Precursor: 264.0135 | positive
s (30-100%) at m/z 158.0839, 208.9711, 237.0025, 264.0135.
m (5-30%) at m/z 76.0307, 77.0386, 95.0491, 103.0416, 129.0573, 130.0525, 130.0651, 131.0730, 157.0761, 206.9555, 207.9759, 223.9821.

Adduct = [M+H]+
Formula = C11H10BrN3
Precursor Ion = C11H11BrN3+
Class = Diazanaphthalenes / Benzodiazines
Name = SMER28
Smiles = C=CCNc1ncnc2ccc(Br)cc12
Instrument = Orbitrap ID-X, MSn scans merged into one pseudo-MS2
Collision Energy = NCE 20/40/45/60 merged
